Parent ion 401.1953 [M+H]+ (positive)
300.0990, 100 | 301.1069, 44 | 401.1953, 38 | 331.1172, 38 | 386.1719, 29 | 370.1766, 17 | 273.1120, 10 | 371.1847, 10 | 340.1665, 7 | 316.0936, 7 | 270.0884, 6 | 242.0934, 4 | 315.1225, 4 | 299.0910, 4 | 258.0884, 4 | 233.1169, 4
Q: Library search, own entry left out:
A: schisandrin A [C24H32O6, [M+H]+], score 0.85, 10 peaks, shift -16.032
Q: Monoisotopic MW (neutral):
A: 400.1886
Q: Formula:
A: C23H28O6
Q: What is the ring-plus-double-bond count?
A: 10
Q: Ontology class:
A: Hydrolyzable tannins
Q: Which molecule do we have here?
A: Schisandrin B
Q: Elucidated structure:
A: O(C)c1c(OC)cc2c(c1OC)-c1c(cc3c(c1OC)OCO3)CC(C)C(C)C2
Q: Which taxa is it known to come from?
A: Schisandra chinensis, Schisandra sphenanthera, Schisandra rubriflora, Schisandra propinqua, among others
Q: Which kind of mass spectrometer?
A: Orbitrap ID-X
Q: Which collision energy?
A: NCE 30%
